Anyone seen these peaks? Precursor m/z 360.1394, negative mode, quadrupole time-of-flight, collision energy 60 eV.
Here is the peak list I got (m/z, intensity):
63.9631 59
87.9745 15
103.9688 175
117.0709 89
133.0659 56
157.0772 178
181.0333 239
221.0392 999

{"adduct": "[M-H]-", "formula": "C18H23N3O3S", "groups": "aniline nitrogen, sulfonamide, benzene ring", "smiles": "O=S(=O)(Nc1nnc(CC2CCCCC2)o1)c1ccc2c(c1)CCC2", "name": "N-[5-(cyclohexylmethyl)-1,3,4-oxadiazol-2-yl]-2,3-dihydro-1H-indene-5-sulfonamide"}
